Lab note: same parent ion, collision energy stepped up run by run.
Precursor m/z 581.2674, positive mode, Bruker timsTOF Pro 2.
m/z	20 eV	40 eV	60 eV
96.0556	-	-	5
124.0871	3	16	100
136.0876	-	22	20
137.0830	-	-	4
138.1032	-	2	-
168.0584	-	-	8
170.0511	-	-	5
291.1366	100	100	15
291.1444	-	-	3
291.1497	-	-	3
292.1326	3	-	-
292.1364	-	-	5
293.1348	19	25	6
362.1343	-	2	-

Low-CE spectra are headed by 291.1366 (C15H20ClN4+); high-CE spectra are headed by 124.0871 (C6H10N3+).
1. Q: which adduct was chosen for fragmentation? [2M+H]+
2. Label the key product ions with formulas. 291.1366 C15H20ClN4+, 136.0876 C7H10N3+, 124.0871 C6H10N3+
3. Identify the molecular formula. C15H19ClN4
4. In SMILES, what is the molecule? CCc1ccc(NCc2nnc3n2CCCC3)cc1Cl
